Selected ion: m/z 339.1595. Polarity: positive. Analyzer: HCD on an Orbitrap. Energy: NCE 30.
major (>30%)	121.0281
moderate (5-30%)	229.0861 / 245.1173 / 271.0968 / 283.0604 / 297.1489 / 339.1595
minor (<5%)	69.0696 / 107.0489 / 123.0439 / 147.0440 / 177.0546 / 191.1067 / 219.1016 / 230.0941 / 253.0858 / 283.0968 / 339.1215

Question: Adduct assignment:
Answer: [M+H]+
Question: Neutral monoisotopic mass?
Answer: 338.1518
Question: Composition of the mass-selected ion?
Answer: C21H23O4+
Question: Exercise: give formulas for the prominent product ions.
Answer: 297.1489 C19H21O3+, 271.0968 C16H15O4+, 229.0861 C14H13O3+, 121.0281 C7H5O2+, 69.0696 C5H9+
Question: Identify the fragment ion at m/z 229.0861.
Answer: C14H13O3+
Question: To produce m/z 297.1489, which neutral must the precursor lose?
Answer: C2H2O
Question: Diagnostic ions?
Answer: 147.0440 = coumaroyl acylium
Question: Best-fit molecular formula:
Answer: C21H22O4
Question: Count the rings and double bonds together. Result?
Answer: 11
Question: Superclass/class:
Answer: Phenylpropanoids and polyketides > Linear 1,3-diarylpropanoids > Chalcones and dihydrochalcones
Question: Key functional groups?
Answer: ketone; phenol; methoxy; benzene ring
Question: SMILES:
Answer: O=C(C=Cc1cc(C(C)(C)C=C)c(O)cc1O)c1ccc(OC)cc1
